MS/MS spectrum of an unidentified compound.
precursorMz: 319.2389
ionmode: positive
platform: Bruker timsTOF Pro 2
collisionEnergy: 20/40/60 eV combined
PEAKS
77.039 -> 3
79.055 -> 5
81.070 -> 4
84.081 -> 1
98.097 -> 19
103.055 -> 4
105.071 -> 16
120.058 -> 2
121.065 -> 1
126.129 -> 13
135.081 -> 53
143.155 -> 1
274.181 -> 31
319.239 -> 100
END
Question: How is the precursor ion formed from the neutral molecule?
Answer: [M+H]+
Question: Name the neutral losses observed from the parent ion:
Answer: C2H7N (dimethylamine or ethylamine) to 274.181
Question: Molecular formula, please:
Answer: C19H30N2O2
Question: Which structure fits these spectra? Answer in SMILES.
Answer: COc1ccccc1C(C)CC(=O)NC1CCCCC1N(C)C
